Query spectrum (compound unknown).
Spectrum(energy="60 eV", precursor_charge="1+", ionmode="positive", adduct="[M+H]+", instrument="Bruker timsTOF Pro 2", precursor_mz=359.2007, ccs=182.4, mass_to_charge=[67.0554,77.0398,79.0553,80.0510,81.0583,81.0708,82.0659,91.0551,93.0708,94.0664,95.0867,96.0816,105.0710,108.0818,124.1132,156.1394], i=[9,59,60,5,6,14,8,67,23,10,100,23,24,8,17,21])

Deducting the [M+H]+ adduct from the precursor gives 359.2007 - 1.0073 = 358.1934 Da.
Formula: C17H30N2O4S, +2.2 ppm, RDBE 4 (one of 54 candidates at 10 ppm).
Reading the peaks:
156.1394 C9H18NO+, loss of C8H13NO3S
124.1132 C8H14N+, loss of C9H17NO4S
105.0710 C8H9+, loss of C9H22N2O4S
96.0816 C6H10N+, loss of C11H21NO4S
95.0867 C7H11+, loss of C10H20N2O4S
93.0708 C7H9+, loss of C10H22N2O4S
91.0551 C7H7+, loss of C10H24N2O4S
79.0553 C6H7+, loss of C11H24N2O4S
77.0398 C6H5+, loss of C11H26N2O4S
Correct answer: COCC1(C2CCC2)CN(C(=O)NCCC2CCS(=O)(=O)CC2)C1 with formula C17H30N2O4S
